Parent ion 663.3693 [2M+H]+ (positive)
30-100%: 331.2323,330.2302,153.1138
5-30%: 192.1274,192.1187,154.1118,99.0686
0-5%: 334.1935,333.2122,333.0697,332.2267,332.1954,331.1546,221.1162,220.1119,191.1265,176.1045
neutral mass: 331.1808
formula: C17H22FN5O
rdbe: 9
groups: amide; tertiary amine; benzene ring; piperidine; aryl fluoride
smiles: Cn1cnnc1CNC(=O)C1CCCN(Cc2cccc(F)c2)C1
instrument: Bruker timsTOF Pro 2
collision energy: stepped 20/40/60 eV
ccs: 255.4
